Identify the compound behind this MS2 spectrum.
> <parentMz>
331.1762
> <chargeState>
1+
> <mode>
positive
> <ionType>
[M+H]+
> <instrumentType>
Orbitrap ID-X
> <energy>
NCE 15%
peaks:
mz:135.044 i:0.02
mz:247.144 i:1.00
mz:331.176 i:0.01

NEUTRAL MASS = 330.1692
FORMULA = C17H22N4O3
RDBE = 9
GROUPS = amide; methoxy; tertiary amine; benzene ring; piperazine
SMILES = COc1cccc(C(=O)N2CCN(C(C)c3nc(C)no3)CC2)c1
